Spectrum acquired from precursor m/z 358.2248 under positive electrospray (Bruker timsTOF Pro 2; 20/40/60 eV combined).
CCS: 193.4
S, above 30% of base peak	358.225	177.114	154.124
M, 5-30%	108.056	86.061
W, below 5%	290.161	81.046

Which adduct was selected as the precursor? [M+H]+
Formula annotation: C19H27N5O2
Candidate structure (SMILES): CC(C)c1nnc2ccc(NC(=O)C3COCCN3C3CCCC3)cn12
Compound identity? 4-cyclopentyl-N-[3-(propan-2-yl)-[1,2,4]triazolo[4,3-a]pyridin-6-yl]morpholine-3-carboxamide
